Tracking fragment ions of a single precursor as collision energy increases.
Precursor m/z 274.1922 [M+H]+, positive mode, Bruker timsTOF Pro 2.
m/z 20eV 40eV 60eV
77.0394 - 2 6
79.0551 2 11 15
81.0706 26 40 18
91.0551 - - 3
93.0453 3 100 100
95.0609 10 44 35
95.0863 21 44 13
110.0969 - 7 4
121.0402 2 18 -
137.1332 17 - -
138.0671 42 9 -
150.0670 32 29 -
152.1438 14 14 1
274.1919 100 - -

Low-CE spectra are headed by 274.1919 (C16H24N3O+); high-CE spectra are headed by 93.0453 (C5H5N2+).
Molecular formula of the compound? C16H23N3O. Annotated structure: Cc1nccc(C(=O)N2CCC(C)C3CCCCC32)n1.
